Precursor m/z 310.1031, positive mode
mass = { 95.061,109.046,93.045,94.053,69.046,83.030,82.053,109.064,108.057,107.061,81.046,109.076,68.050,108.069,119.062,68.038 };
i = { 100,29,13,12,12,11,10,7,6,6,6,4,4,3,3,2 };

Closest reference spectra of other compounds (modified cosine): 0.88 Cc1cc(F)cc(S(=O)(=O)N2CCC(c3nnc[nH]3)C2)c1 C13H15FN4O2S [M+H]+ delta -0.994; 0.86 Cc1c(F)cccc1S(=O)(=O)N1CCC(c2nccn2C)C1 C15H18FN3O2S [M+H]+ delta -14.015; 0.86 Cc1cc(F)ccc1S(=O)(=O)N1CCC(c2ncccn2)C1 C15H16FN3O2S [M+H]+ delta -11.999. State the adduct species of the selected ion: [M+H]+. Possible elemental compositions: C14H16FN3O2S (+3.6 ppm), C14H11N7O2 (-5.2 ppm), C12H24NO2PS2 (-9.0 ppm); 51 CHNOPSFCl formulas within 10 ppm. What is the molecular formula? C14H16FN3O2S. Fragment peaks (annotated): 109.046 C7H6F+; 94.053 C5H6N2+; 69.046 C3H5N2+. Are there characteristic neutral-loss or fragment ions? 109.046 = fluorobenzyl. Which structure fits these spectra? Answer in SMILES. Cc1cc(S(=O)(=O)N2CCC(c3ncc[nH]3)C2)ccc1F. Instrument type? Bruker timsTOF Pro 2. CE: 60 eV.
